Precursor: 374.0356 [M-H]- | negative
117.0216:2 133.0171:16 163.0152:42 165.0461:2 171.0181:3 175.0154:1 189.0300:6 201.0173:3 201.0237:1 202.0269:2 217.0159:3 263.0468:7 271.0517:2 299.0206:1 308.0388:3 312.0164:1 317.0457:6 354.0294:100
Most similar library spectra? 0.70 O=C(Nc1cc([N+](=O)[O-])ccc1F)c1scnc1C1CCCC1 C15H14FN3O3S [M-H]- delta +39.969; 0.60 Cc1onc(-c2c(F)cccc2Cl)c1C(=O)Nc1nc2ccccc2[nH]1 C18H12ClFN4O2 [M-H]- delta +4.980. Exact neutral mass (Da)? 375.0422. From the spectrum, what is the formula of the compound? C17H11ClFN3O4. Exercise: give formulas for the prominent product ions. 354.0294 C17H9ClN3O4-, 163.0152 C7H3N2O3-. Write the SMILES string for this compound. Cc1onc(-c2ccccc2Cl)c1C(=O)Nc1cc([N+](=O)[O-])ccc1F. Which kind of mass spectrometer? Bruker timsTOF Pro 2. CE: 20/40/60 eV combined. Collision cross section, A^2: 181.4.
